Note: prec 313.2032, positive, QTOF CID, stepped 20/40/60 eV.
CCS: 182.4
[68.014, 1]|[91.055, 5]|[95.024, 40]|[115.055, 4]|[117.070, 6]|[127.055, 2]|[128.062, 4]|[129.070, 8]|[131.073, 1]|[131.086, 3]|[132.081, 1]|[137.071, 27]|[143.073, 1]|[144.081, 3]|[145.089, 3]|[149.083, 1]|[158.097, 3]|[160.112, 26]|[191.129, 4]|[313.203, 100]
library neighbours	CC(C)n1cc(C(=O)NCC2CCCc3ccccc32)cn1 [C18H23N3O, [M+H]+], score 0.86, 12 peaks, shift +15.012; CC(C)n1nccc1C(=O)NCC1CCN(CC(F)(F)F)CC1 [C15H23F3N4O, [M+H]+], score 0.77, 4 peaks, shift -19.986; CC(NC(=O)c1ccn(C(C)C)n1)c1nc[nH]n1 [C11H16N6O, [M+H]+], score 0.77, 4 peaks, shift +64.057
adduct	[M+H]+
candidate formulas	C16H29N2O2P (-2.4 ppm), C18H24N4O (+2.9 ppm), C13H24F4N4 (+7.1 ppm); 19 CHNOPSFCl formulas within 10 ppm
formula	C18H24N4O
smiles	CC(C)n1cnc(C(=O)NC2CN(C)CC2c2ccccc2)c1
